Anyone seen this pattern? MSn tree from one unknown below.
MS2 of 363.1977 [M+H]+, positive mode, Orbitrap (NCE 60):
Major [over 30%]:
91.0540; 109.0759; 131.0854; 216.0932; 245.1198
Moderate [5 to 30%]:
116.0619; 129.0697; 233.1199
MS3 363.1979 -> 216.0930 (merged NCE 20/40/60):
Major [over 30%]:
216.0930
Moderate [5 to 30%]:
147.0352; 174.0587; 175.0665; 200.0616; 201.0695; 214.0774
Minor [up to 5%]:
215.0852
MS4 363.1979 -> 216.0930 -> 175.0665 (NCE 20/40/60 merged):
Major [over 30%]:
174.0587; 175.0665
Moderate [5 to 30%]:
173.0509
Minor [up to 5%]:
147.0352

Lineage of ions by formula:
C22H24FN4+ -(C10H13N)-> C12H11FN3+ -(C2H3N)-> C10H8FN2+
Formula	C22H23FN4
Class	Tetrahydroisoquinolines
Smiles	Cc1nc(Nc2ccc(F)cc2)nc(N2CCc3ccccc3C2C)c1C
Name	Revaprazan
